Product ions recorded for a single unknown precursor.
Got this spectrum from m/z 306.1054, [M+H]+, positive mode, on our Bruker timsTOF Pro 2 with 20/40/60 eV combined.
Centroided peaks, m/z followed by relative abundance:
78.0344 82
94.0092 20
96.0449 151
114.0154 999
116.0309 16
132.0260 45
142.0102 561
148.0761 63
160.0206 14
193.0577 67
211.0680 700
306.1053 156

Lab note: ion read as [M+H]+, so M = 306.1054 - 1.0073 = 305.0981 Da.
Elemental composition C15H13F2N3O2 (+1.8 ppm, RDBE 10), picked from 45 formulas within 10 ppm.
Main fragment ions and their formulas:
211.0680 C10H9F2N2O+, loss of C5H5NO
193.0577 C10H7F2N2+, loss of C5H7NO2
148.0761 C9H10NO+, loss of C6H4F2N2O
142.0102 C6H2F2NO+, loss of C9H12N2O
114.0154 C5H2F2N+, loss of C10H12N2O2
96.0449 C5H6NO+, loss of C10H8F2N2O
Which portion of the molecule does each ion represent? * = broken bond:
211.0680 *C1CCN(C(=O)c2ncc(F)cc2F)C1
148.0761 *CCC(C*)Oc1ccccn1
142.0102 *C(=O)c1ncc(F)cc1F
114.0154 *c1ncc(F)cc1F
With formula C15H13F2N3O2, the structure that explains the spectrum is O=C(c1ncc(F)cc1F)N1CCC(Oc2ccccn2)C1.
